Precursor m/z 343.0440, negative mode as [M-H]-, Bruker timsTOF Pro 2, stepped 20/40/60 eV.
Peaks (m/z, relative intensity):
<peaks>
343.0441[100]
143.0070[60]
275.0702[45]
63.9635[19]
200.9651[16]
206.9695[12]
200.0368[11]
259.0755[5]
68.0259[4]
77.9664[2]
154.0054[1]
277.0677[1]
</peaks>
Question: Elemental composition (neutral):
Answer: C13H14ClFN4O2S
Question: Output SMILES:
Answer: O=S(=O)(Cc1cc(Cl)ccc1F)NC1CCCn2ncnc21
